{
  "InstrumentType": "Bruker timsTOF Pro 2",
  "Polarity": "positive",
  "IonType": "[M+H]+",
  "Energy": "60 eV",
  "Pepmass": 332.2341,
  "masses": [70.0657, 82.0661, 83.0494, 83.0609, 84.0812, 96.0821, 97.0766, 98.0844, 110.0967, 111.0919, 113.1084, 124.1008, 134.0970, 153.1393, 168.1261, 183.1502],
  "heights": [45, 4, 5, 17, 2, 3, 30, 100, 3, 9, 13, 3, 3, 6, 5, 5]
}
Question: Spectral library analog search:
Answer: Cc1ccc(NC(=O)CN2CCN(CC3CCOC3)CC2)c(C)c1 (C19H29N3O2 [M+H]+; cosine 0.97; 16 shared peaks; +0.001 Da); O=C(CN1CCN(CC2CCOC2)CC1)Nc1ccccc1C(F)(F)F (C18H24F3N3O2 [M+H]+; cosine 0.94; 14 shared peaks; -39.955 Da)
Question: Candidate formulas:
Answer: C16H30FN3O3 (-0.9 ppm), C17H34NO3P (-2.4 ppm), C19H29N3O2 (+2.6 ppm), C14H29F4N3O (+6.5 ppm), C17H28F3N3 (+9.9 ppm); 14 CHNOPSFCl formulas within 10 ppm
Question: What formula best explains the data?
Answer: C19H29N3O2
Question: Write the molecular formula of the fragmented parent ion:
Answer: C19H30N3O2+
Question: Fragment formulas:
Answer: 113.1084 C6H13N2+; 98.0844 C5H10N2+; 97.0766 C5H9N2+; 83.0609 C4H7N2+; 70.0657 C4H8N+
Question: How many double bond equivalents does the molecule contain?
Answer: 7
Question: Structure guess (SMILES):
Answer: Cc1cccc(C)c1NC(=O)CN1CCN(CC2CCOC2)CC1
